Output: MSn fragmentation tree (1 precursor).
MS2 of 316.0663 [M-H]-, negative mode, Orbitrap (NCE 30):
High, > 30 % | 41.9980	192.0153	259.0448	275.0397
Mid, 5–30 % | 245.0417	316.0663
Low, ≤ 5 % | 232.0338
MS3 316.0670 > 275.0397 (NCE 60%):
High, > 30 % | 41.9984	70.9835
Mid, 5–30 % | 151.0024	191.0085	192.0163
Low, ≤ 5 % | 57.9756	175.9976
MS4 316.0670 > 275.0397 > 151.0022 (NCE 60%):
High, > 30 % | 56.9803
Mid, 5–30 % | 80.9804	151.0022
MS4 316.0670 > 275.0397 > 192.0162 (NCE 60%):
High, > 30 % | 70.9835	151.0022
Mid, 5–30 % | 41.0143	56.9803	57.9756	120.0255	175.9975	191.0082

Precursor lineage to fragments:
C14H11FN5OS- -(C2H3N)-> C12H8FN4OS- -(C3H3N2O)-> C9H5FN2S-
1. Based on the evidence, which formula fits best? C14H12FN5OS
2. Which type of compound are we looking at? Azoles / Thiazoles
3. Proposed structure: CC(=NNc1nc(-c2ccc(F)cc2)cs1)c1nonc1C
